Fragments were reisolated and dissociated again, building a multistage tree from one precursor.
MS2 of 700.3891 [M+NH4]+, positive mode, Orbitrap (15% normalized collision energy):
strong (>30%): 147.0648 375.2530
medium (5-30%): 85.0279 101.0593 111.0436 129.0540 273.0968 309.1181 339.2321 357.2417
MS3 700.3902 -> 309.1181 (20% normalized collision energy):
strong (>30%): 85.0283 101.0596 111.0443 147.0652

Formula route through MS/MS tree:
C35H58NO13+ -(C23H37NO4)-> C12H21O9+
Molecular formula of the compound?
C35H54O13
Where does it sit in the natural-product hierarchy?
Terpenoids / Steroids
Can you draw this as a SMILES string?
C1(OC2OC(C)C(O)C(O)C2OC2OC(CO)C(O)C(O)C2O)CCC2(C)C(CCC3C2CCC2(C)C(C4=CC(=O)OC4)CCC32O)C1
